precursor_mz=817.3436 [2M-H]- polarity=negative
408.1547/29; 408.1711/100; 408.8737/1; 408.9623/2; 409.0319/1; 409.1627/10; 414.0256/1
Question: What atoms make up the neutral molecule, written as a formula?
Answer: C21H23N5O4
Question: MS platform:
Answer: Bruker timsTOF Pro 2
Question: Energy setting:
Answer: 20 eV
Question: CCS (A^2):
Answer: 278.0
